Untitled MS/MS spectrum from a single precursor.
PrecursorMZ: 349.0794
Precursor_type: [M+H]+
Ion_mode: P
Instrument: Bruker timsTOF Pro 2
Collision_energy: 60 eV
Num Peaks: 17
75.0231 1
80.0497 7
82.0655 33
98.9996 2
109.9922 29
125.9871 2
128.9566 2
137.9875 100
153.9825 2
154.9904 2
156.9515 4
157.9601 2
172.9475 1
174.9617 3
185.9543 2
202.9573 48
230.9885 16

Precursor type [M+H]+; M(neutral) = 349.0794 - 1.0073 = 348.0721 Da.
Elemental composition C14H18ClFN2O3S (+3.0 ppm, RDBE 6), picked from 119 formulas within 10 ppm.
Fragment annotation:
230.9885 C9H8ClO3S+, loss of C5H11FN2
202.9573 C7H4ClO3S+, loss of C7H15FN2
82.0655 C5H8N+, loss of C9H11ClFNO3S
80.0497 C5H6N+, loss of C9H13ClFNO3S
Fragment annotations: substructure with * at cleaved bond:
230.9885 *C(=O)c1cc(S(=O)(=O)CC)ccc1Cl
202.9573 *C(=O)c1cc(S(*)(=O)=O)ccc1Cl
82.0655 *C1CCNCC1*
80.0497 *C1CCNCC1*
Our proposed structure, CCS(=O)(=O)c1ccc(Cl)c(C(=O)NC2CCNCC2F)c1, matches the formula C14H18ClFN2O3S.
